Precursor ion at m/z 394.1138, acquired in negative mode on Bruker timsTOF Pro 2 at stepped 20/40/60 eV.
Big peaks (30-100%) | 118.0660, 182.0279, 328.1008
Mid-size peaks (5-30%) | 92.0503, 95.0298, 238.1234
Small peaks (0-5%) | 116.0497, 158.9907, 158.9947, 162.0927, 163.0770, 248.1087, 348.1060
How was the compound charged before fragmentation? [M+HCOO]-. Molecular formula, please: C18H20FNO3S. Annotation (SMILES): C(Cc1cccc(C)c1)C(=O)NCCS(=O)(=O)c1ccccc1F.
